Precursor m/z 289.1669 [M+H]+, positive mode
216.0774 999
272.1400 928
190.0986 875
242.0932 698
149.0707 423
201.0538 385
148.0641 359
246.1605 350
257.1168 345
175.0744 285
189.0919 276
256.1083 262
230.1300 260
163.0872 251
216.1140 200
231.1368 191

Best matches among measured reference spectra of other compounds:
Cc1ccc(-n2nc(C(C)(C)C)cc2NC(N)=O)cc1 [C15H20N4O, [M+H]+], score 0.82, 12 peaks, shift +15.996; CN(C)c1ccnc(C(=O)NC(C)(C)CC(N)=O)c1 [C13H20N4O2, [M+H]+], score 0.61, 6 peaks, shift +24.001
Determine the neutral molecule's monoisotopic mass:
288.1586
Which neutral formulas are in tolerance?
C13H25N2O3P (-2.3 ppm), C7H22ClFN8O (+2.5 ppm), C14H25ClN2O2 (-2.9 ppm), C15H20N4O2 (+3.5 ppm), C12H24N4O2S (-8.2 ppm); 17 CHNOPSFCl formulas within 10 ppm
What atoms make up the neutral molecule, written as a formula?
C15H20N4O2
What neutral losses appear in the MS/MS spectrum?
H3N (ammonia) to 272.1400
Structural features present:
methoxy; urea; benzene ring; pyrazole
Which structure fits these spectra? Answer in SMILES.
COc1ccccc1-n1nc(C(C)(C)C)cc1NC(N)=O
Instrument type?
Bruker timsTOF Pro 2
Which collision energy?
40 eV
